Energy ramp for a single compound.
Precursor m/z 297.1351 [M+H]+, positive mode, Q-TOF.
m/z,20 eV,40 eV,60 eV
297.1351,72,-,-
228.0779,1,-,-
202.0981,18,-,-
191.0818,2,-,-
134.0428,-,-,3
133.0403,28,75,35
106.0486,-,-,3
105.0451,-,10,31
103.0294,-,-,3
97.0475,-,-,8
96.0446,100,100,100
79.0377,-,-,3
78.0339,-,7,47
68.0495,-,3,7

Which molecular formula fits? C16H16N4O2. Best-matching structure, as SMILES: Cn1cc(C#N)cc1C(=O)N1CCC(Oc2cccnc2)C1.
